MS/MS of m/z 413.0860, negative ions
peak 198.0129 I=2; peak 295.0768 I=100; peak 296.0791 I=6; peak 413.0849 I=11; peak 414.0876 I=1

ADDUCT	[M-H]-
NEUTRAL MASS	414.0929
CANDIDATE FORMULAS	C18H24ClN2O3PS (-0.2 ppm), C17H20ClFN4O3S (+1.0 ppm), C19H20F2O6S (-3.8 ppm), C13H20ClFN4O8 (-5.1 ppm), C13H16FN8O5P (-7.9 ppm); 256 CHNOPSFCl formulas within 10 ppm
FORMULA	C17H20ClFN4O3S
FRAGMENTS	295.0768 C13H13ClFN4O-
SMILES	Cc1cc(NC(=O)CN(C)c2ccc(F)c(Cl)c2)n(C2CCS(=O)(=O)C2)n1
INSTRUMENT	Bruker timsTOF Pro 2
COLLISION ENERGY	20 eV
CCS	193.6
